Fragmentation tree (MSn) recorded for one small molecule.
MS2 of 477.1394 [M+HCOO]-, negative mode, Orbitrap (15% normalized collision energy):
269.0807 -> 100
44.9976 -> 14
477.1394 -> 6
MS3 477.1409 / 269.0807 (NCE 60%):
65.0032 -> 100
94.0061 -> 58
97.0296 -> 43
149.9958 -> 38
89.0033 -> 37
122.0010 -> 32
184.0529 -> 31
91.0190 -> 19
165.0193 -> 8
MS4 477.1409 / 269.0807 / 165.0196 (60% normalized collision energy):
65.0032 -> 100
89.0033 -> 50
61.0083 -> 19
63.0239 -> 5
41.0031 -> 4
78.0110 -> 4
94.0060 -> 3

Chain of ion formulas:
C23H25O11-, minus C7H12O7 gives C16H13O4-, minus C8H8 gives C8H5O4-
1. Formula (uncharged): C22H24O9
2. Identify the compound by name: 5-MethoxyPinocembroside
3. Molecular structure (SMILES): COc1cc(OC2OC(CO)C(O)C(O)C2O)cc2c1C(=O)CC(c1ccccc1)O2
